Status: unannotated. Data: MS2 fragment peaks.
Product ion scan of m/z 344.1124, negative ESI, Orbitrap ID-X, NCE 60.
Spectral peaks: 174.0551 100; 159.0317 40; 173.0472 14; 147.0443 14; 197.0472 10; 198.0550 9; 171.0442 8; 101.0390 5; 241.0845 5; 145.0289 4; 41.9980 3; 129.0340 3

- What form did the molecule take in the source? [M-H]-
- Which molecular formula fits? C18H19NO6
- Structure, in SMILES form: CC1=C(C(=O)OCC2CCCO2)C2(O)C(=O)c3ccccc3C2(O)N1
